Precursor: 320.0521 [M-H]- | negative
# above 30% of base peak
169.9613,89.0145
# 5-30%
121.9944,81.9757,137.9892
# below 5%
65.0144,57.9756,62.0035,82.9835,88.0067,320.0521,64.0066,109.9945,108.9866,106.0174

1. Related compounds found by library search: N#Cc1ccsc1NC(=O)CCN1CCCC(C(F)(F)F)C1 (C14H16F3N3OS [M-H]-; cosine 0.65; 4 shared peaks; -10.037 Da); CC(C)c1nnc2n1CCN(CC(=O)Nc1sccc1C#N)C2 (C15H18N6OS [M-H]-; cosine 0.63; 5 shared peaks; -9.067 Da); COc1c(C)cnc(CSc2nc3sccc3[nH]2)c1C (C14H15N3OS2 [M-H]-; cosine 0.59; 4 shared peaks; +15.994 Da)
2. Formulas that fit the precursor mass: C11H13F2N3O4S (-0.3 ppm), C9H16ClN7S2 (-1.0 ppm), C14H15N3O2S2 (-3.7 ppm); 33 CHNOPSFCl formulas within 5 ppm
3. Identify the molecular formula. C14H15N3O2S2
4. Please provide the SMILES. COc1c(C)cnc(C[S+]([O-])c2nc3sccc3[nH]2)c1C
5. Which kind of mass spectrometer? Orbitrap ID-X, MSn scans merged into one pseudo-MS2
6. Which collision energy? stepped or merged NCE 15/20/40/60
